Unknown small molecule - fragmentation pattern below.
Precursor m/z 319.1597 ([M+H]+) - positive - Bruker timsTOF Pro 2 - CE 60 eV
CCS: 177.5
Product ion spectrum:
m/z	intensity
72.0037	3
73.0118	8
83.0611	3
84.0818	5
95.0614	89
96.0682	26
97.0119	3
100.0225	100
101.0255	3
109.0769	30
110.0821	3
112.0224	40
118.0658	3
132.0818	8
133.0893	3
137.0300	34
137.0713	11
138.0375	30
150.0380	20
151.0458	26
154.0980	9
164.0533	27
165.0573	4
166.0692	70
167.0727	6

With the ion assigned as [M+H]+, the free molecule has mass 319.1597 - 1.0073 = 318.1524.
Accurate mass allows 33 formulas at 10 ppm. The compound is C16H22N4OS (+3.1 ppm, 8 rings plus double bonds).
Formulas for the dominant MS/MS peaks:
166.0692 C9H12NS+, loss of C7H11N3O
137.0300 C7H7NS+, loss of C9H16N3O
112.0224 C5H6NS+, loss of C11H17N3O
100.0225 C4H6NS+, loss of C12H17N3O
95.0614 C5H7N2+, loss of C11H16N2OS
Annotation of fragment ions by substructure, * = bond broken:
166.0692 *C1(c2nc(C)cs2)CCCC1
100.0225 *c1nc(C)cs1
95.0614 *Cc1cncn1C
The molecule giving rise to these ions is O=C(CCc1cncn1C)NC1(c2nc(C)cs2)CCCC1 (C16H22N4OS).
Heads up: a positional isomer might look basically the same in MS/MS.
